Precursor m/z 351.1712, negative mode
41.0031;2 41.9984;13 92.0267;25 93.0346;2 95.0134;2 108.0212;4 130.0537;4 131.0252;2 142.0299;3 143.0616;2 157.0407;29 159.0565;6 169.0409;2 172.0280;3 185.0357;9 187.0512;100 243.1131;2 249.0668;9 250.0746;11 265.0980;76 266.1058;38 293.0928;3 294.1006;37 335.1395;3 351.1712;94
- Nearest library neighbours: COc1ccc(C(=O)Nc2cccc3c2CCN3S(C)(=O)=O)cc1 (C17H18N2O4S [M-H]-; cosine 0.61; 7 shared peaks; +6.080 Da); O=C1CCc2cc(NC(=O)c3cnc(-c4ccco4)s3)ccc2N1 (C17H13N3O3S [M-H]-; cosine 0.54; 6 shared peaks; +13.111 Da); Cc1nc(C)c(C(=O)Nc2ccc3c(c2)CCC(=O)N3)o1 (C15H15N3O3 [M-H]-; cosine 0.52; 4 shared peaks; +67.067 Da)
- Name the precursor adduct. [M-H]-
- What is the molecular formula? C21H24N2O3
- What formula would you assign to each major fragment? 266.1058 C16H14N2O2-, 265.0980 C16H13N2O2-, 187.0512 C10H7N2O2-
- Report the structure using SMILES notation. c12cc(NC(=O)c3cccc(OC)c3)ccc1N(CC(C)C)C(=O)CC2
- Which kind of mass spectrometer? Orbitrap ID-X, MSn scans merged into one pseudo-MS2
- Which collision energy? stepped or merged NCE 20/40/60
